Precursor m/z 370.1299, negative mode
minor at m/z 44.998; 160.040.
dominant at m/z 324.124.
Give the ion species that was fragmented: [M+HCOO]-. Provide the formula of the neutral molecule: C19H19NO4. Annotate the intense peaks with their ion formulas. 324.124 C19H18NO4-. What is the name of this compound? 4-{[2-(3,4-dimethoxyphenyl)ethyl]amino}-2H-chromen-2-one. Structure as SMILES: COc1ccc(CCNc2cc(=O)oc3ccccc23)cc1OC. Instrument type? Orbitrap ID-X. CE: NCE 20.
